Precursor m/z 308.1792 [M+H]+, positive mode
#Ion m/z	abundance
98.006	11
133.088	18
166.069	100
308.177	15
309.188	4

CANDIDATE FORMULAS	C16H25N3OS (+0.3 ppm), C14H30NO2PS (-5.1 ppm), C9H22FN9S (+5.3 ppm), C16H22FN3O2 (+7.5 ppm); 17 CHNOPSFCl formulas within 10 ppm
FORMULA	C16H25N3OS
FRAGMENTS	166.069 C9H12NS+, 98.006 C4H4NS+
SMILES	CC(=O)NC1CCN(Cc2cnc(C3CCCC3)s2)CC1
INSTRUMENT	Bruker timsTOF Pro 2
COLLISION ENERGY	20 eV
CCS	177.9
